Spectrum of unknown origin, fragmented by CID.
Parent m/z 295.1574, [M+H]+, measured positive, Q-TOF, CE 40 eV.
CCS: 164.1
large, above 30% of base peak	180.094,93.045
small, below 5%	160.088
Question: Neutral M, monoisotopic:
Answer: 294.1492
Question: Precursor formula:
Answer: C14H20FN4O2+
Question: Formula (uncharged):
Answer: C14H19FN4O2
Question: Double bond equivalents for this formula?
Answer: 7
Question: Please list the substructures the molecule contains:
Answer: amide, tertiary amine, morpholine, pyrrolidine, pyrimidine
Question: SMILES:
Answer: O=C(C1CC(F)CN1Cc1cncnc1)N1CCOCC1
Question: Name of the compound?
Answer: 4-[(2S,4R)-4-fluoro-1-[(pyrimidin-5-yl)methyl]pyrrolidine-2-carbonyl]morpholine
